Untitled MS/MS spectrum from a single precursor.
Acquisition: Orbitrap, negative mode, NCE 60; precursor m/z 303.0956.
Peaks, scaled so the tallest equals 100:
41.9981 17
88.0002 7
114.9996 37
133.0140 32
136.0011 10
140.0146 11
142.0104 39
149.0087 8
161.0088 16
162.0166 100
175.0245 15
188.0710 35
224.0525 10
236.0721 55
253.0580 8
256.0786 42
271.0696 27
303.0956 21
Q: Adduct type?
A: [M-H]-
Q: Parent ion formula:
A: C13H14F3N2O3-
Q: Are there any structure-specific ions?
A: 41.9981 = cyanate
Q: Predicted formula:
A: C13H15F3N2O3
Q: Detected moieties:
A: amide, methoxy, pyridine, piperidine, trifluoromethyl
Q: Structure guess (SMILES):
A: COC1CCN(C(=O)c2cc(C(F)(F)F)c[nH]c2=O)CC1
